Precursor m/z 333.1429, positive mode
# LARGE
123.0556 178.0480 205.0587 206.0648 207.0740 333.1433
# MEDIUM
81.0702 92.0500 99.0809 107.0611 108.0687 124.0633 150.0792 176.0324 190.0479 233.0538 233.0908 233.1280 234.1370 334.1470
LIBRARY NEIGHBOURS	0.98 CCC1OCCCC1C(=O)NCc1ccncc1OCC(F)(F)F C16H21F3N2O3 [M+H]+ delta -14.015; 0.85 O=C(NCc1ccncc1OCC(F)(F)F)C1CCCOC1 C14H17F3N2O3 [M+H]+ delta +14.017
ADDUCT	[M+H]+
FORMULA	C15H19F3N2O3
GROUPS	amide; pyridine; trifluoromethyl
SMILES	CC1OCCCC1C(=O)NCc1ccncc1OCC(F)(F)F
NAME	(2S,3S)-2-methyl-N-{[3-(2,2,2-trifluoroethoxy)pyridin-4-yl]methyl}oxane-3-carboxamide
INSTRUMENT	Bruker timsTOF Pro 2
COLLISION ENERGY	40 eV
CCS	177.7
